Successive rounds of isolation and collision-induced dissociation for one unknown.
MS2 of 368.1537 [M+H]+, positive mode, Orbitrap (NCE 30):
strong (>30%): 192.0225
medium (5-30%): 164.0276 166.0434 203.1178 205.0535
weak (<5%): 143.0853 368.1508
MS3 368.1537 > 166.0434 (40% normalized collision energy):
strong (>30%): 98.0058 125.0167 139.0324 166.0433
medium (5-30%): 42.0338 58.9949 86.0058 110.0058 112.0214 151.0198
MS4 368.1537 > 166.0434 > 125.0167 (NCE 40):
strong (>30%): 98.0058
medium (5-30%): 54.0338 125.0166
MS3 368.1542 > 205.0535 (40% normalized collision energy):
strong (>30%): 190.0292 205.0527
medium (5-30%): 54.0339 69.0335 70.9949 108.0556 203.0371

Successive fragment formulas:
C19H22N5OS+ -(C12H14N2O)-> C7H8N3S+ -(C2H3N)-> C5H5N2S+
C19H22N5OS+ -(C10H13NO)-> C9H9N4S+
FORMULA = C19H21N5OS
SMILES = Cn1cc(-c2ncc(C(=O)N3CC(CN)C(c4ccccc4)C3)s2)cn1
